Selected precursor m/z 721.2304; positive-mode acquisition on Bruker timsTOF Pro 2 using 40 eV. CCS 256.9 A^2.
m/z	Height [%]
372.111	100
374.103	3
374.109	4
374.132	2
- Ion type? [2M+Na]+
- Deduce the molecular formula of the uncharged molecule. C15H19N5O3S
- Ion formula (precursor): C30H38N10NaO6S2+
